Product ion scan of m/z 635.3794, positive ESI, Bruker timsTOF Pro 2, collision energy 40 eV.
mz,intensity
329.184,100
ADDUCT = [2M+Na]+
FORMULA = C17H26N2O3
